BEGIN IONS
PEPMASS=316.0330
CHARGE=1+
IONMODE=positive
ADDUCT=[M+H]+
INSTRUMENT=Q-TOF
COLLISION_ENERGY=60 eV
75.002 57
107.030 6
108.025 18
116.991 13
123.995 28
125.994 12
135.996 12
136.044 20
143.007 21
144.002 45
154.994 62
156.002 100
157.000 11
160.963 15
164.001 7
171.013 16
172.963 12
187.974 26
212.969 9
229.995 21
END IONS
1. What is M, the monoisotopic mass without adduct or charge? 315.0245
2. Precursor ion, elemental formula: C12H12ClFN3O2S+
3. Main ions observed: 229.995 C8H6ClFN3S+; 212.969 C8H3ClFN2S+
4. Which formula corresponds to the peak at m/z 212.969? C8H3ClFN2S+
5. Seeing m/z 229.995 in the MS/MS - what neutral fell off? C4H6O2
6. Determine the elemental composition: C12H11ClFN3O2S
7. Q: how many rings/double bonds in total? 8
8. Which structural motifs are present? amide, methoxy, benzene ring, aryl fluoride, aryl chloride
9. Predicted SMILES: c1ccc(Cl)c(-c2nnc(NC(=O)CCOC)s2)c1F
